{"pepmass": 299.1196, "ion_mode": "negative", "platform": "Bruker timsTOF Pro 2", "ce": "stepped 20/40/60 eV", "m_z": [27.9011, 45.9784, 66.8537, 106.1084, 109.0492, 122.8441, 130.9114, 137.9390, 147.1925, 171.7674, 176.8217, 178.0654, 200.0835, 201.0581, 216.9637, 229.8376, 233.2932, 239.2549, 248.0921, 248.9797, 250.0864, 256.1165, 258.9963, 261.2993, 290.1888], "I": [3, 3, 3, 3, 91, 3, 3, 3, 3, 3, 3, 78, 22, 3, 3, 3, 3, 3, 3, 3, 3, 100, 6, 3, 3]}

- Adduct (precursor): [M-H]-
- Formula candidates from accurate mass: C17H17FN2O2 (-1.8 ppm), C12H26ClO4P (+3.8 ppm), C10H17FN8S (-4.0 ppm), C11H24O7S (+8.7 ppm); 38 CHNOPSFCl formulas within 10 ppm
- Molecular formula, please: C17H17FN2O2
- Annotated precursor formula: C17H16FN2O2-
- MS2 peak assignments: 250.0864 C16H12NO2-
- Give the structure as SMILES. Cc1cc(C(=O)NC(C)(C(N)=O)c2ccccc2)ccc1F
- Best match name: 2-[(4-fluoro-3-methylphenyl)formamido]-2-phenylpropanamide
